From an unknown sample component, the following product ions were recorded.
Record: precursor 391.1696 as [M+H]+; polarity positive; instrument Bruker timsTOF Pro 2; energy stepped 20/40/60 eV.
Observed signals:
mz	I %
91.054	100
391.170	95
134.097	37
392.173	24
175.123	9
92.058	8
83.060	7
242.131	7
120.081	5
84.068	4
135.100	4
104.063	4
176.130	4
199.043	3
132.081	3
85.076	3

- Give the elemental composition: C20H26N2O4S
- What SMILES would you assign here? COc1cc(S(=O)(=O)N2CCN(Cc3ccccc3)CC2)c(OC)cc1C
